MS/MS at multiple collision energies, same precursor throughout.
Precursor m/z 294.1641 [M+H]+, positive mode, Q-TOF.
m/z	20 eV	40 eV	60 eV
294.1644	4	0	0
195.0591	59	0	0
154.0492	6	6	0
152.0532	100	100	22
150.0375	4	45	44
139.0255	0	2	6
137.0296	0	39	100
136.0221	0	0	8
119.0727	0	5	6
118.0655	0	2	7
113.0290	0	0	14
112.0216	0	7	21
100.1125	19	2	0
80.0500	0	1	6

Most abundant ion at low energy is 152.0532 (C8H10NS+); at high energy it is 137.0296 (C7H7NS+).
Interpreted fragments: 195.0591 C9H11N2OS+, 152.0532 C8H10NS+, 150.0375 C8H8NS+, 137.0296 C7H7NS+, 113.0290 C5H7NS+, 112.0216 C5H6NS+, 100.1125 C6H14N+
Formula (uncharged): C15H23N3OS
Structure, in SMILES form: Cc1csc(C(NC(=O)N(C)CC2CCC2)C2CC2)n1
Identity: 3-(cyclobutylmethyl)-1-[cyclopropyl(4-methyl-1,3-thiazol-2-yl)methyl]-3-methylurea
